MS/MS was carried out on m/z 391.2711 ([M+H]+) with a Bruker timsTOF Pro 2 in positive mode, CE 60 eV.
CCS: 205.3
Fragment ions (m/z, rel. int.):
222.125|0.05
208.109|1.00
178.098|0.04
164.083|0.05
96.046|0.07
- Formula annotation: C21H34N4O3
- Structure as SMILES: CCCC1(C)CCCN(C(=O)CCc2c(C)nc(N3CCOCC3)[nH]c2=O)C1
